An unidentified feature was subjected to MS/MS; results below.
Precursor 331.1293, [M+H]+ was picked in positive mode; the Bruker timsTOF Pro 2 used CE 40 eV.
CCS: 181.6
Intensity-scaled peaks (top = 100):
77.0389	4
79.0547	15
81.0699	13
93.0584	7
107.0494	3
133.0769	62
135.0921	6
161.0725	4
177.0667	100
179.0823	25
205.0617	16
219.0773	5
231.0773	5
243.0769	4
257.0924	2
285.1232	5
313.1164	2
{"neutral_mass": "330.1216", "formula": "C17H18N2O5", "smiles": "O=C(O)C1CC=CCC1C(=O)Nc1ccc(N2CCOC2=O)cc1"}
